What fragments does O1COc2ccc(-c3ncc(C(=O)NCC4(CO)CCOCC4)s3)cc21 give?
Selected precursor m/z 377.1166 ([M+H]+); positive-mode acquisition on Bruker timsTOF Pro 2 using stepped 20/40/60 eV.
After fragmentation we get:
m/z: 147.0320, 148.0229, 176.0170, 204.0122, 206.0278, 232.0068, 377.1182
height: 4, 27, 14, 23, 27, 34, 100
CCS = 195.0
